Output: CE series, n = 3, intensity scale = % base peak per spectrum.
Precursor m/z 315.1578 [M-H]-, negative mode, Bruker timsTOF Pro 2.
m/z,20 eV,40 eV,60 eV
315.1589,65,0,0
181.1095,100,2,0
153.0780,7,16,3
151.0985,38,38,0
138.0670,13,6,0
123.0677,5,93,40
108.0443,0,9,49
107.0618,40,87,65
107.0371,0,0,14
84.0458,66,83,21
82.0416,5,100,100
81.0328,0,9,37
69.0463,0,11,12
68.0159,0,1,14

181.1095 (C8H13N4O-) dominates at low energy and 82.0416 (C3H4N3-) at high energy.
fragments	181.1095 C8H13N4O-, 153.0780 C6H9N4O-, 151.0985 C7H11N4-, 138.0670 C6H8N3O-, 123.0677 C5H7N4-, 107.0618 C6H7N2-, 84.0458 C4H6NO-, 82.0416 C3H4N3-
formula	C15H20N6O2
smiles	CCn1cnnc1C1CN(C(=O)Nc2cncc(C)c2)CCO1
